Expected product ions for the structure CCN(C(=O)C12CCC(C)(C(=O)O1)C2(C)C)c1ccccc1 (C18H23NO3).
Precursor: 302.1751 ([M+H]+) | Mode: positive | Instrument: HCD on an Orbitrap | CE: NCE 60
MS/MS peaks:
"55.0540","0.05"
"77.0383","0.02"
"83.0852","0.05"
"92.0491","0.17"
"95.0488","0.09"
"107.0852","0.03"
"109.1009","0.04"
"120.0440","1.00"
"148.0754","0.06"
